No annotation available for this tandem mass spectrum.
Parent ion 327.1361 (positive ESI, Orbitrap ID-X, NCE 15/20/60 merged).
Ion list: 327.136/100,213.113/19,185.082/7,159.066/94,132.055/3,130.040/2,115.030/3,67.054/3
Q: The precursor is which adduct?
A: [M+H]+
Q: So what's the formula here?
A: C16H15FN6O
Q: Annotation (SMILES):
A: c1(OC2CCN(c3ncnc4ncccc34)CC2)ncc(F)cn1
